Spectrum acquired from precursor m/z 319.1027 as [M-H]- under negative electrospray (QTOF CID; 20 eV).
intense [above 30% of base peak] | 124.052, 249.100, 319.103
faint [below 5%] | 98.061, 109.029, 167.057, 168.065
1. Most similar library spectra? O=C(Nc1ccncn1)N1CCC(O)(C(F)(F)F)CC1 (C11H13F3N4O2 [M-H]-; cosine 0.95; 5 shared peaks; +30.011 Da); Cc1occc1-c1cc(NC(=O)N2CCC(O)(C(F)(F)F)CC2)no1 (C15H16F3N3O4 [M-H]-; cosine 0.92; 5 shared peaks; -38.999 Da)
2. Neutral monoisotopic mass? 320.1096
3. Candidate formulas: C13H19F2N2O3P (-0.5 ppm), C12H15F3N4O3 (+1.1 ppm), C9H22ClFN4O3S (+4.6 ppm), C12H24ClF2O3P (-6.2 ppm), C14H16N4O5 (-6.5 ppm); 59 CHNOPSFCl formulas within 10 ppm
4. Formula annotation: C12H15F3N4O3
5. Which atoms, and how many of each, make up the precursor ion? C12H14F3N4O3-
6. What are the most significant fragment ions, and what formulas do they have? 249.100 C11H13N4O3-, 124.052 C5H6N3O-, 98.061 C5H8NO-
7. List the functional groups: alcohol, methoxy, urea, piperidine, pyrimidine, trifluoromethyl
8. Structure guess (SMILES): COc1cc(NC(=O)N2CCC(O)(C(F)(F)F)CC2)ncn1
